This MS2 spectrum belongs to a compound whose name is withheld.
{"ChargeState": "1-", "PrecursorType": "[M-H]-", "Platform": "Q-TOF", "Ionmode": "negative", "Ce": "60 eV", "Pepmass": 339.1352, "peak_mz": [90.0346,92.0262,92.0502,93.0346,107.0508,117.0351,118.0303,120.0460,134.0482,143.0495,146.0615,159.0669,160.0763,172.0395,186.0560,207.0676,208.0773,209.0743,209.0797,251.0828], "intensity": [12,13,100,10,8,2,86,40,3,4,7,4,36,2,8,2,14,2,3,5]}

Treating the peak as [M-H]- leaves a neutral of 339.1352 + 1.0073 = 340.1425 Da.
formula_candidates=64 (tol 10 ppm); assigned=C19H20N2O4; error=+0.5 ppm; rdbe=11
Key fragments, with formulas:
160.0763 C10H10NO-, loss of C9H9NO3
120.0460 C7H6NO-, loss of C12H13NO3
118.0303 C7H4NO-, loss of C12H15NO3
93.0346 C6H5O-, loss of C13H14N2O3
92.0502 C6H6N-, loss of C13H13NO4
92.0262 C6H4O-, loss of C13H15N2O3
90.0346 C6H4N-, loss of C13H15NO4
Interpreted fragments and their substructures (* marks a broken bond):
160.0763 *NC(c1ccc(O*)cc1)C1CC1
93.0346 *Oc1ccc(*)cc1
92.0502 *c1ccc(*)c(C)n1
92.0262 *Oc1ccc(*)cc1
Everything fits C1CC1C(NC(=O)c1ccc(C(=O)O)c(C)n1)c1ccc(OC)cc1, a C19H20N2O4 molecule.
